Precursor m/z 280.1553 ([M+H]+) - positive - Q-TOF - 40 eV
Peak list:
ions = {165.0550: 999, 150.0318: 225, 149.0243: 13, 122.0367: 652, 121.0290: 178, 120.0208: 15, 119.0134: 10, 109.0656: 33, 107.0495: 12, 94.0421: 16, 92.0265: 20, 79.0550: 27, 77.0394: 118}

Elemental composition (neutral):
C15H21NO4
Which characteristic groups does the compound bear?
amide; methoxy; benzene ring
What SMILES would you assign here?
C1C(C)COCCN1C(=O)c1cccc(OC)c1OC
